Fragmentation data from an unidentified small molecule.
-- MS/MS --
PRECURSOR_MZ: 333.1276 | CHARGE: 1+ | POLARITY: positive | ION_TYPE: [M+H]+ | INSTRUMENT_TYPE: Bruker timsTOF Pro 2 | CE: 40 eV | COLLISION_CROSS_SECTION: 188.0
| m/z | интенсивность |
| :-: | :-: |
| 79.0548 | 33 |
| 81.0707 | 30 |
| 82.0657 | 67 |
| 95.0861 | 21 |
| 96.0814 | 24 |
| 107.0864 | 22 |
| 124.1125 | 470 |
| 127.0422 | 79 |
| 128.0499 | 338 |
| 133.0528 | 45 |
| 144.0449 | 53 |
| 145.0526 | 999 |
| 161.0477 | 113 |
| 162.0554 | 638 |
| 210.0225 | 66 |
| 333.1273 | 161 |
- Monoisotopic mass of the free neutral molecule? 332.1195
- What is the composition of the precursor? C17H21N2O3S+
- Precursor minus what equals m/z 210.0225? C8H13N
- Molecular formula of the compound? C17H20N2O3S
- Putative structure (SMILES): O=c1ccc2cc(S(=O)(=O)N3CCC(C4CC4)CC3)ccc2[nH]1
